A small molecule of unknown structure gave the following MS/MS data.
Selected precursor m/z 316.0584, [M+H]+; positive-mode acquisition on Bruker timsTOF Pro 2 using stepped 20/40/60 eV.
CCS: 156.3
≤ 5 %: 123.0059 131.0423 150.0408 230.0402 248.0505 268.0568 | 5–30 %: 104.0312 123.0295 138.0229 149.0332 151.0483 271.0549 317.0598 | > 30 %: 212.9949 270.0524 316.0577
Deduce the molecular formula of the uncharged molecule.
C9H12F3N3O4S
Predicted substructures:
carboxylic acid, sulfonamide, pyrazole, trifluoromethyl
Structural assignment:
CC(C(=O)O)N(C)S(=O)(=O)c1c(C(F)(F)F)cnn1C
